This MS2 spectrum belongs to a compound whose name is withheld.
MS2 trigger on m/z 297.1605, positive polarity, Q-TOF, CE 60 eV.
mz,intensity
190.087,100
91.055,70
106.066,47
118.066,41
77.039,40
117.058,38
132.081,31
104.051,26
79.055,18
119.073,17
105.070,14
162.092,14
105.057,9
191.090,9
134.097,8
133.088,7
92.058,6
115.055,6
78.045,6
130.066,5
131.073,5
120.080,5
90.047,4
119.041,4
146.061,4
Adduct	[M+H]+
Formula	C18H20N2O2
Smiles	N1(c2ccc(C(=O)N(C)c3ccccc3)cc2)CCOCC1
